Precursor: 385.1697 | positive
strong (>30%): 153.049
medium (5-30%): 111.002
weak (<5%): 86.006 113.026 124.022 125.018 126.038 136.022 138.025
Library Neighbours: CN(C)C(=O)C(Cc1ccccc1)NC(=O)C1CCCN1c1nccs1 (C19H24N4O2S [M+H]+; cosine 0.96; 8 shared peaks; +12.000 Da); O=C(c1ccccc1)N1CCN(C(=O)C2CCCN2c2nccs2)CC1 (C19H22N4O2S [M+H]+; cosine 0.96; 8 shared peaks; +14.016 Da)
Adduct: [M+H]+
Formula: C20H24N4O2S
Smiles: O=C(Cc1ccccc1)N1CCN(C(=O)C2CCCN2c2nccs2)CC1
Instrument: Bruker timsTOF Pro 2
Collision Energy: 60 eV
Ccs: 178.9
